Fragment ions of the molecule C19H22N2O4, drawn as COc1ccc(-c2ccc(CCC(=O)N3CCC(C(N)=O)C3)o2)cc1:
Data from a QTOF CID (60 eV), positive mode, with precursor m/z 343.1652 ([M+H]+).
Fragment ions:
Mass | rel_int
--- | ---
70.0652 | 12
77.0387 | 11
86.0603 | 11
98.0603 | 22
107.0488 | 6
115.0543 | 18
116.0621 | 22
127.0547 | 31
128.0618 | 23
129.0690 | 15
135.0445 | 24
144.0570 | 100
158.0734 | 10
159.0802 | 17
172.0520 | 33
187.0756 | 82
Ion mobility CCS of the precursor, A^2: 187.0
